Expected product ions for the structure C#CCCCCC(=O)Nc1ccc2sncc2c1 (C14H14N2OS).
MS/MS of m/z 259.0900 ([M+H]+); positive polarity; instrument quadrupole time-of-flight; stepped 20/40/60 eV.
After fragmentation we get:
77.0387 (76) | 79.0543 (112) | 118.0529 (283) | 149.0180 (171) | 151.0329 (260) | 177.0120 (72) | 191.0278 (92) | 259.0904 (999)
